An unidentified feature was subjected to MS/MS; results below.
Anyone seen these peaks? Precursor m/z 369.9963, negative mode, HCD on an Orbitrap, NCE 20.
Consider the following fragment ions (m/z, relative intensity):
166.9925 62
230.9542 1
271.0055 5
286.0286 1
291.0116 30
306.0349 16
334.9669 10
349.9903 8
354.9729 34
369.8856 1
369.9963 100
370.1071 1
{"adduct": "[M-H]-", "fragments": "354.9729 C12H3F6NO3S-; 349.9903 C13H5F5NO3S-; 334.9669 C12H2F5NO3S-", "neutral_losses": "CH3 (a methyl radical) to 354.9729; FH (hydrogen fluoride) to 349.9903", "formula": "C13H7F6NO3S", "rdbe": "8", "class": "Sulfanilides", "groups": "methoxy; aniline nitrogen; sulfonamide; benzene ring; aryl fluoride", "smiles": "COc1ccc(NS(=O)(=O)c2c(F)c(F)c(F)c(F)c2F)cc1F", "name": "Batabulin"}
